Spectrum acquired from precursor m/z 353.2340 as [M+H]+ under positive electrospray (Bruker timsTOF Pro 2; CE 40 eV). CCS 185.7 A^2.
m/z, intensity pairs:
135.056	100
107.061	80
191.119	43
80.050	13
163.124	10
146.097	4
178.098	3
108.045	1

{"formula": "C21H28N4O", "groups": "amide; aniline nitrogen; benzene ring; pyrazole", "smiles": "c1ccc2c(c1)N(C)CCN(C(=O)c1cnn(C(C)CC)c1C1CC1)C2"}
